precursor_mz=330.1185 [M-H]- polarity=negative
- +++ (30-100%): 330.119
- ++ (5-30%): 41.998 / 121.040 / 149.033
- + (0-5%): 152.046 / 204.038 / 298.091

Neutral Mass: 331.1256
Formula: C13H16F3N5O2
Diagnostic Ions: 41.998 = cyanate
Rdbe: 7
Groups: amide; methoxy; pyrazole; trifluoromethyl
Smiles: COC(C(=O)NCc1cc(C(F)(F)F)nn1C)c1cnn(C)c1
Instrument: Orbitrap ID-X
Collision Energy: NCE 20%
